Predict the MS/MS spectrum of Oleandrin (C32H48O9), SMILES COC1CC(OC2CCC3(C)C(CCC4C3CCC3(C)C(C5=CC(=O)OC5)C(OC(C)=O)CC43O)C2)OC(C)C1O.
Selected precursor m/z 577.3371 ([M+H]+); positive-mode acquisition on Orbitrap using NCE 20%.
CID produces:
intense (>30%)	69.0333 [C4H5O+] 113.0595 [C6H9O2+] 145.0858 [C7H13O3+]
moderate (5-30%)	95.0489 [C6H7O+] 337.2163 [C23H29O2+] 355.2274 [C23H31O3+] 373.2374 [C23H33O4+]
